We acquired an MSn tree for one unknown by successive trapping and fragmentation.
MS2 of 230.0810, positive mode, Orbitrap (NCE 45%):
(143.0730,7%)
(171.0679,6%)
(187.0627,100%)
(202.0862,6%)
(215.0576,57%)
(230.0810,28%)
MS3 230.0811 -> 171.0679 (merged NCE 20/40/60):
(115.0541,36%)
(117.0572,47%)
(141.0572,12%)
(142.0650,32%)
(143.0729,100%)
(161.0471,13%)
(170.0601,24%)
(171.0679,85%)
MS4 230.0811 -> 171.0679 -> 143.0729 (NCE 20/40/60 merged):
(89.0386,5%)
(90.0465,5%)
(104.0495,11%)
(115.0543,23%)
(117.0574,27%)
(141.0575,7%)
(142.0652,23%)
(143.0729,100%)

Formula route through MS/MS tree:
C13H12NO3+ -(C2H3O2)-> C11H9NO+ -(CO)-> C10H9N+
Q: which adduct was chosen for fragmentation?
[M+H]+
What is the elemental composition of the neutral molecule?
C13H11NO3
Structure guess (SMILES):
COc1ccc(-c2cncc(C(=O)O)c2)cc1
